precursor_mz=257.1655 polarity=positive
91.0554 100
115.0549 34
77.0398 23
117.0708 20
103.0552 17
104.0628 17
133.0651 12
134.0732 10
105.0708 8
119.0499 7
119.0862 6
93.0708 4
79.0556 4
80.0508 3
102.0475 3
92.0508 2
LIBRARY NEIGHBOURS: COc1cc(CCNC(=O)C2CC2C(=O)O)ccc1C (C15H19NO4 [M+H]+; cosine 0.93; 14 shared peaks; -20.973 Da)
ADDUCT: [M+H]+
FORMULA: C16H20N2O
DIAGNOSTIC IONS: 91.0554 = benzyl/tropylium, 77.0398 = phenyl
NAME: [2-(2-methoxy-5-methylphenyl)ethyl][(pyridin-4-yl)methyl]amine
SMILES: COc1ccc(C)cc1CCNCc1ccncc1
INSTRUMENT: Bruker timsTOF Pro 2
COLLISION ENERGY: 60 eV
CCS: 162.9
